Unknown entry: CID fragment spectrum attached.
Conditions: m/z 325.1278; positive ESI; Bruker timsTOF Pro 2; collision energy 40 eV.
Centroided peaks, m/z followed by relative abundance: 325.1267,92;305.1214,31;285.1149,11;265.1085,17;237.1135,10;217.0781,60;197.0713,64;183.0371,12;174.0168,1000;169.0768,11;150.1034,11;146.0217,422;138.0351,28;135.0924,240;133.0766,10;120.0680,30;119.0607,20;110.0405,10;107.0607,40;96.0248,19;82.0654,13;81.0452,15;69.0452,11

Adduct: [M+H]+
Neutral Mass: 324.1198
Precursor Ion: C15H16F3N4O+
Formula: C15H15F3N4O
Smiles: C1CN(C(=O)c2cccnc2C(F)(F)F)CCC1c1ncc[nH]1
